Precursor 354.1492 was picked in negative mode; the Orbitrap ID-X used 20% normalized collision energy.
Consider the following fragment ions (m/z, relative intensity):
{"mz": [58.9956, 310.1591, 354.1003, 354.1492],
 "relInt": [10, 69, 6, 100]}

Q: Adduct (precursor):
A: [M-H]-
Q: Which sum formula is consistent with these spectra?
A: C16H25N3O4S
Q: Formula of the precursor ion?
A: C16H24N3O4S-
Q: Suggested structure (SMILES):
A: O=C(NC1CSC(C(=O)O)C1)C1CCN(C(=O)N2CCCC2)CC1
